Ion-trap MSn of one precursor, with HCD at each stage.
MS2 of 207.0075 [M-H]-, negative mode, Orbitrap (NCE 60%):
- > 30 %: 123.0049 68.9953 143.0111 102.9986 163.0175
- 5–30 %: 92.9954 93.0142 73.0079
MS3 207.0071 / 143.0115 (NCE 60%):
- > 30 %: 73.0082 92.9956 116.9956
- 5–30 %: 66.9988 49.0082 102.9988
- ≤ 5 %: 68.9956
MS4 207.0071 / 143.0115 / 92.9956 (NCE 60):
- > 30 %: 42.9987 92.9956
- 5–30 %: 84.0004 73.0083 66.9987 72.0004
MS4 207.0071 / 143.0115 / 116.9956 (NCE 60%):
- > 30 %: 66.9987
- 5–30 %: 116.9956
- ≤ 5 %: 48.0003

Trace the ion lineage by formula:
C8H3F4O2-, minus CHFO2 gives C7H2F3-, minus C4H2 gives C3F3-
C8H3F4O2-, minus CHFO2 gives C7H2F3-, minus C2H2 gives C5F3-
Proposed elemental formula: C8H4F4O2. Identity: 4-Fluoro-2-(trifluoromethyl)benzoic acid. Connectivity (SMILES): O=C(O)c1ccc(F)cc1C(F)(F)F.
